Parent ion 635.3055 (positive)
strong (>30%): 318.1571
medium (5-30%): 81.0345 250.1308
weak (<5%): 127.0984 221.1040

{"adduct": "[2M+H]+", "neutral_mass": "317.1488", "formula": "C15H19N5O3", "smiles": "CCn1cnnc1CNC(=O)C1CC(=O)N(Cc2ccco2)C1", "instrument": "Bruker timsTOF Pro 2", "collision_energy": "20/40/60 eV combined", "ccs": "234.8"}
